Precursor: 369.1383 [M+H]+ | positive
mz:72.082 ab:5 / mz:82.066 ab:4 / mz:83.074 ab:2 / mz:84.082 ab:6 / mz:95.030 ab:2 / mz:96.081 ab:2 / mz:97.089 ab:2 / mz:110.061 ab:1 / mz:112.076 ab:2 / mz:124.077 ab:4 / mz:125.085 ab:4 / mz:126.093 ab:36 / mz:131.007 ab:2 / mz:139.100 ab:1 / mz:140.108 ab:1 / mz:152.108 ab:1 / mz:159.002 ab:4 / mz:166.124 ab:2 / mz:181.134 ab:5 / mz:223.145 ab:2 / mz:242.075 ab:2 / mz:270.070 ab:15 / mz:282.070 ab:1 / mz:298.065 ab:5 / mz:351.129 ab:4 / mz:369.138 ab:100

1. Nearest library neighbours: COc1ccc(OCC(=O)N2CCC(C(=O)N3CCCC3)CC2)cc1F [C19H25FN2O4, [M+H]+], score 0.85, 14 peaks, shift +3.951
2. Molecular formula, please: C18H22ClFN2O3
3. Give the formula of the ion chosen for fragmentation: C18H23ClFN2O3+
4. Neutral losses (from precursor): H2O (water) to 351.129, C4H9N (pyrrolidine) to 298.065
5. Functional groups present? amide, benzene ring, piperidine, pyrrolidine, aryl fluoride, aryl chloride
6. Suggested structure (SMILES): C(=O)(COc1c(F)cccc1Cl)N1CCC(C(=O)N2CCCC2)CC1
7. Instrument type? Bruker timsTOF Pro 2
8. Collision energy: 20/40/60 eV combined
9. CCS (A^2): 184.2
